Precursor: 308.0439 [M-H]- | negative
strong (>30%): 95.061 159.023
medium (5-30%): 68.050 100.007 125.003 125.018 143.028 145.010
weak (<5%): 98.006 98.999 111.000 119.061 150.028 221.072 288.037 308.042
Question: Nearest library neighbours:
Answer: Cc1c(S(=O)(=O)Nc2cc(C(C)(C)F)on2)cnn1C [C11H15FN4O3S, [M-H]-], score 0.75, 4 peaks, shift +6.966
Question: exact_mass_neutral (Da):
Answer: 309.0507
Question: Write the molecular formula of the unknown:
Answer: C9H10F3N5O2S
Question: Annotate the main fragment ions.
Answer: 159.023 C5H7N2O2S-; 143.028 C5H7N2OS-; 95.061 C5H7N2-
Question: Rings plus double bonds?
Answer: 6
Question: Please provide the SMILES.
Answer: Cc1cnn(C)c1S(=O)(=O)Nc1c[nH]nc1C(F)(F)F
Question: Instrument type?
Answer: Bruker timsTOF Pro 2
Question: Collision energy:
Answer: 40 eV
Question: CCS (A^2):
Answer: 155.2
